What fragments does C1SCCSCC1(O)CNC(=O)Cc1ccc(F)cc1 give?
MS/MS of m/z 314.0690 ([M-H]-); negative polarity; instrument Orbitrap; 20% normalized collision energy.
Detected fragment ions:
m/z, INTENSITY, Annotation
41.998, 100, CNO-
58.995, 849, C2H3S-
100.022, 57, C4H6NS-
178.036, 139, C6H12NOS2-
190.066, 44, 
206.061, 219, 
208.077, 713, 
220.077, 206, C12H11FNO2-
236.054, 287, C12H11FNOS-
254.065, 1000, C12H13FNO2S-
268.026, 84, C12H11FNOS2-
296.057, 392, C14H15FNOS2-
314.068, 866, C14H17FNO2S2-
